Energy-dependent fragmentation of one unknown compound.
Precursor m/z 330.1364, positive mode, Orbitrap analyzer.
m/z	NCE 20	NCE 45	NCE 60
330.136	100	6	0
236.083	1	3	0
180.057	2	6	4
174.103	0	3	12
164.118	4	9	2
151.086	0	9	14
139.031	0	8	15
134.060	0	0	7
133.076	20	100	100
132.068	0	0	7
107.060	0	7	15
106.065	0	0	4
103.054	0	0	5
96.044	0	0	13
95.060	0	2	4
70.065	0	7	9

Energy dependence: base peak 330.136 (C18H21ClN3O+) at low CE -> 133.076 (C8H9N2+) at high CE.
adduct: [M+H]+
fragments: 174.103 C10H12N3+; 139.031 C8H8Cl+; 133.076 C8H9N2+; 107.060 C6H7N2+; 96.044 C5H6NO+
formula: C18H20ClN3O
smiles: C1C(N(C)C(=O)CCc2cccc(Cl)c2)CN1c1ccccn1
